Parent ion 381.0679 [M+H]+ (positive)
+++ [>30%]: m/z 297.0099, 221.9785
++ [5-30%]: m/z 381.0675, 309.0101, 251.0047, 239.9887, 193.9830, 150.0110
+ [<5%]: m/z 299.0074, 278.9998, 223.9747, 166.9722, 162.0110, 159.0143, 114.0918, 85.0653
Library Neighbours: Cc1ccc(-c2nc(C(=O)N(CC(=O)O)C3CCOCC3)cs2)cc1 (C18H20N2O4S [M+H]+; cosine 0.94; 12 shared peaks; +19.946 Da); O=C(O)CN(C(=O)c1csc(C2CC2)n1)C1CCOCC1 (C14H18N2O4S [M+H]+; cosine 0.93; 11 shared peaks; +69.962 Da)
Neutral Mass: 380.0598
Formula: C17H17ClN2O4S
Fragments: 297.0099 C12H10ClN2O3S+, 221.9785 C10H5ClNOS+, 193.9830 C9H5ClNS+
Smiles: O=C(O)CN(C(=O)c1csc(-c2ccc(Cl)cc2)n1)C1CCOCC1
Instrument: Bruker timsTOF Pro 2
Collision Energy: stepped 20/40/60 eV
Ccs: 188.9
